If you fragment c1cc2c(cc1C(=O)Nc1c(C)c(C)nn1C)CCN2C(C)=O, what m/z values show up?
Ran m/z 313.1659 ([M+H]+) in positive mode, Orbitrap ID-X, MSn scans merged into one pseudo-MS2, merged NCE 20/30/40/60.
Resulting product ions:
#Peak m/z	Abundance	Ion
51.023	0.02
63.023	0.05
65.039	0.14
89.039	0.12	C7H5+
90.046	0.08	C7H6+
91.054	0.36	C7H7+
117.057	0.30	C8H7N+
118.065	0.54	C8H8N+
127.087	0.05
146.060	1.00	C9H8NO+
188.071	0.23	C11H10NO2+
313.166	0.05	C17H21N4O2+
